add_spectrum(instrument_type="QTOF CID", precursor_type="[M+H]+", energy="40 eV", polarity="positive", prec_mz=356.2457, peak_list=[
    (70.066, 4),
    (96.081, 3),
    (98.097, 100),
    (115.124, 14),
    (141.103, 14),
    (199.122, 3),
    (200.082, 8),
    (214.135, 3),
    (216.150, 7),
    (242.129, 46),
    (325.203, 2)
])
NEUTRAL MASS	355.2372
FRAGMENTS	242.129 C14H16N3O+; 200.082 C11H10N3O+; 141.103 C7H13N2O+; 115.124 C6H15N2+; 98.097 C6H12N+
FORMULA	C20H29N5O
SMILES	Cc1ccccc1-n1ncc(NC(=O)NC2CCN(C)CC2)c1C(C)C
